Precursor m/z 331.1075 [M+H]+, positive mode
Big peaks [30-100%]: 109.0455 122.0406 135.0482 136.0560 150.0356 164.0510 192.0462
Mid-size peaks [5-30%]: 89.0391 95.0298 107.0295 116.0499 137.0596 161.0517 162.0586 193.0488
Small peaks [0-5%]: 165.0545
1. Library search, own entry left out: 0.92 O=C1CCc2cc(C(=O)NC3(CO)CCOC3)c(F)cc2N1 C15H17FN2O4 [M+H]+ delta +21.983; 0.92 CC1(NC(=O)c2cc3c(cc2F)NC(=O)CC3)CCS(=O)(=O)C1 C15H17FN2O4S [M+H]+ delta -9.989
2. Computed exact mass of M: 330.0991
3. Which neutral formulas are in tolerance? C13H19F4O3P (-1.7 ppm), C15H14F4N2O2 (+3.3 ppm), C13H19FN4OS2 (+5.4 ppm); 77 CHNOPSFCl formulas within 10 ppm
4. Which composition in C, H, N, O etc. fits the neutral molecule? C15H14F4N2O2
5. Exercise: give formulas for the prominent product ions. 192.0462 C10H7FNO2+; 164.0510 C9H7FNO+; 136.0560 C8H7FN+
6. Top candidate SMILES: C=CCN(CC(F)(F)F)C(=O)c1cc2c(cc1F)NC(=O)CC2
7. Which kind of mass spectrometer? Bruker timsTOF Pro 2
8. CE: 60 eV
